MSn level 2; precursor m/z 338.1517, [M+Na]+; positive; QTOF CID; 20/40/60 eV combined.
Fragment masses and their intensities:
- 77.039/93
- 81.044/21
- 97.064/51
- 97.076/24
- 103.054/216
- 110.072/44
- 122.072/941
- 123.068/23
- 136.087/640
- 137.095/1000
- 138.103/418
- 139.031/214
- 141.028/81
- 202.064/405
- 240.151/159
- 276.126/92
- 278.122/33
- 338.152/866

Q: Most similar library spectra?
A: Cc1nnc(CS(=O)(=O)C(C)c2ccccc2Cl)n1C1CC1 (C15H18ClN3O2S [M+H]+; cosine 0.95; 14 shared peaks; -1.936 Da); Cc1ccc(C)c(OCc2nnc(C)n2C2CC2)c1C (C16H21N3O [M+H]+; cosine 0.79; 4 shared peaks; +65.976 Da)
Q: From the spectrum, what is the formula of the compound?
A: C14H25N3O3S
Q: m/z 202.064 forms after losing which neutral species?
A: C7H13NaO
Q: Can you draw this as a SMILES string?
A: CCOCC1CCCN(S(=O)(=O)c2c[nH]c(C(C)C)n2)C1
Q: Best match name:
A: 3-(ethoxymethyl)-1-{[2-(propan-2-yl)-1H-imidazol-4-yl]sulfonyl}piperidine
